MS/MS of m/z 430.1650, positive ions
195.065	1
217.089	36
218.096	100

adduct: [M+H]+
neutral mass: 429.1576
formula: C26H23NO5
fragments: 218.096 C16H12N+; 217.089 C16H11N+
smiles: COc1cc(C(=O)OC(c2ccccc2)c2nccc3ccccc23)cc(OC)c1OC
instrument: Orbitrap ID-X
collision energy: NCE 15/20/60 merged
